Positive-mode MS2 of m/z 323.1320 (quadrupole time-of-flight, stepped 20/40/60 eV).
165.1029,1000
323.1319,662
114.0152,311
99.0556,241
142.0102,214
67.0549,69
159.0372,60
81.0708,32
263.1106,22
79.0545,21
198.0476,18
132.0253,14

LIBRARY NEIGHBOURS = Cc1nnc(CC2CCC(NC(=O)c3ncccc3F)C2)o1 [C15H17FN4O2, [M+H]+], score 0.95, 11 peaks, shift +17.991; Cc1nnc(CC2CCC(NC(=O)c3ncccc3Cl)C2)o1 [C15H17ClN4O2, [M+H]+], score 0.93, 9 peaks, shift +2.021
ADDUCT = [M+H]+
FORMULA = C15H16F2N4O2
SMILES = Cc1nnc(CC2CCC(NC(=O)c3ncc(F)cc3F)C2)o1
